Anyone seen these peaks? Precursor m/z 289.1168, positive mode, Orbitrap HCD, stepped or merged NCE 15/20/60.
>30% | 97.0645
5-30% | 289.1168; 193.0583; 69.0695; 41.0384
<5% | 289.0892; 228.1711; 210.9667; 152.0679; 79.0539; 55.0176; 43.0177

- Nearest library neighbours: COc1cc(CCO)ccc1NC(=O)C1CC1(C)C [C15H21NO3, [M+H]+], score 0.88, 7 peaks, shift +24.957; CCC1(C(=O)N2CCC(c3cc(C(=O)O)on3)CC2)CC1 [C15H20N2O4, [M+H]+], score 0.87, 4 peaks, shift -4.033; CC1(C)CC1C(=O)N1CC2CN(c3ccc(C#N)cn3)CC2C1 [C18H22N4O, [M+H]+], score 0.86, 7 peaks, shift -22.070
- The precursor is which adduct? [M+H]+
- Formulas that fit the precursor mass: C10H16F4N2O3 (-0.6 ppm), C12H20ClF3O2 (-3.0 ppm), C13H15F3N2O2 (+3.3 ppm), C13H18F2N2OS (-4.4 ppm), C18H18ClF (+4.9 ppm); 17 CHNOPSFCl formulas within 5 ppm
- What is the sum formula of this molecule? C13H15F3N2O2
- what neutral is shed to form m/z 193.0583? C6H8O
- Best-matching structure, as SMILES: CC1(C)CC1C(=O)Nc1cccn(CC(F)(F)F)c1=O
